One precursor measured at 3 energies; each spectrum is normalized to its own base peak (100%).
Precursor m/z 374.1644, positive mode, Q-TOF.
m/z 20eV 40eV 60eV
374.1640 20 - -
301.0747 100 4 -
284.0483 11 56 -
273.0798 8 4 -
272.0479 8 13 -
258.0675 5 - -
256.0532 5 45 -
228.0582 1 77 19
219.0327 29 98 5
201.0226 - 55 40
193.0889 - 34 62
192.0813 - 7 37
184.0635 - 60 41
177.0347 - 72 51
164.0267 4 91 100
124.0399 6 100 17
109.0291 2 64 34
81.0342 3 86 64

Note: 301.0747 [C16H14ClN2O2+] is the top peak at low CE, replaced by 164.0267 [C9H7ClN+] once the energy is high.
adduct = [M+H]+
formula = C20H24ClN3O2
smiles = CCN(CC)Cc1ccc(C(=O)NCCc2c[nH]c3c(Cl)cccc23)o1
